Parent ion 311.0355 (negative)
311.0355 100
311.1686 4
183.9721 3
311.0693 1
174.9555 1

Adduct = [M-H]-
Candidate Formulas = C14H14Cl2N2O2 (-1.5 ppm), C12H9F5O4 (+2.2 ppm), C18H10F2OS (+2.4 ppm), C14H9N4O3P (+5.0 ppm); 44 CHNOPSFCl formulas within 5 ppm
Formula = C14H14Cl2N2O2
Precursor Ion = C14H13Cl2N2O2-
Fragments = 183.9721 C8H4Cl2N-
Smiles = Clc1ccc2[nH]c(C(=O)NC3(C)CCOC3)cc2c1Cl
Instrument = Orbitrap ID-X
Collision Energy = 20% (normalized)
